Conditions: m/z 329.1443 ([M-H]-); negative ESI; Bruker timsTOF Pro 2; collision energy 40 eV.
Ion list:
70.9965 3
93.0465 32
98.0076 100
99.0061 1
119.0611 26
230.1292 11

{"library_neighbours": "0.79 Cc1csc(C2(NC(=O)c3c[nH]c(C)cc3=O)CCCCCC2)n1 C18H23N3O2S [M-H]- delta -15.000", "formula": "C17H22N4OS", "fragments": "119.0611 C7H7N2-, 98.0076 C4H4NS-, 93.0465 C5H5N2-", "name": "N-[1-(4-methyl-1,3-thiazol-2-yl)cyclopentyl]-4,5,6,7-tetrahydro-1H-1,3-benzodiazole-5-carboxamide", "smiles": "Cc1csc(C2(NC(=O)C3CCc4[nH]cnc4C3)CCCC2)n1"}
